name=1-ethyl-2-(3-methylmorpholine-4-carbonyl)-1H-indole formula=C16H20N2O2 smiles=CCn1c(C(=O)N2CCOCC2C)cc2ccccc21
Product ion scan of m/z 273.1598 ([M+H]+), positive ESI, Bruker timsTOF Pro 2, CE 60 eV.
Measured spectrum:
Ion m/z   rel. int. Ion
=============================
70.0297   37        C3H4NO+
89.0394   36
91.0548   60
115.0548  60        C9H7+
143.0733  52        C10H9N+
144.0810  33        C10H10N+
154.0656  100       C11H8N+
